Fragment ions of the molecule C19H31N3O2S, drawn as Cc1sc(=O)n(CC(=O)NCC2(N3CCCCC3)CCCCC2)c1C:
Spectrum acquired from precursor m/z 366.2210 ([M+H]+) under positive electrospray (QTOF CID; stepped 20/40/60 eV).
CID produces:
Large (over 30%): 86.0969, 114.0378, 142.0328, 170.0279, 366.2216. Medium (5 to 30%): 281.1329. Small (up to 5%): 87.0267, 95.0859, 187.0541.
CCS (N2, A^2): 183.1
